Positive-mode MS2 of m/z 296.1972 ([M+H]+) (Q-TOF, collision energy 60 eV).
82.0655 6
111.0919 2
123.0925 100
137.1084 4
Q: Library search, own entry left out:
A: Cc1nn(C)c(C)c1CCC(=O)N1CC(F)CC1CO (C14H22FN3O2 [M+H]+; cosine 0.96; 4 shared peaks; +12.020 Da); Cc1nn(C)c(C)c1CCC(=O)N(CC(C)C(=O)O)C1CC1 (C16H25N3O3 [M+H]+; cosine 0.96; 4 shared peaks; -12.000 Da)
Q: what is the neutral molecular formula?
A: C15H25N3O3
Q: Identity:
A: 4-methyl-2-[3-(1,3,5-trimethyl-1H-pyrazol-4-yl)propanamido]pentanoic acid
Q: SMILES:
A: c1(C)nn(C)c(C)c1CCC(=O)NC(CC(C)C)C(=O)O
